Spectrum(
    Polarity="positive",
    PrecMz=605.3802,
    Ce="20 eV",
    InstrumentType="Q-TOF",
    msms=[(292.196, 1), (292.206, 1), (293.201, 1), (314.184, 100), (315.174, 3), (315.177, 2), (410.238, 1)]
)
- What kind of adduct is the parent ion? [2M+Na]+
- Which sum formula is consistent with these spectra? C16H25N3O2
- Precursor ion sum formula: C32H50N6NaO4+
- Peak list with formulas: 314.184 C16H25N3NaO2+
- Total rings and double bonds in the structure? 6
